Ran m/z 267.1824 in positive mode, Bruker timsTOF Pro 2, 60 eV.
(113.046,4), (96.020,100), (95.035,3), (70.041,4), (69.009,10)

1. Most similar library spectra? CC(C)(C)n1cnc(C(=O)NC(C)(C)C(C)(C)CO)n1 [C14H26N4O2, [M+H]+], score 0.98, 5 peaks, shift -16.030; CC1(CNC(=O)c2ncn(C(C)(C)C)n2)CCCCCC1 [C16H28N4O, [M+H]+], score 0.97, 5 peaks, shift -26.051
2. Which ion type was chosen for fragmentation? [M+H]+
3. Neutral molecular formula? C13H22N4O2
4. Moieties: amide
5. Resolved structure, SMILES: CC1(NC(=O)c2ncn(C(C)(C)C)n2)CCCOC1
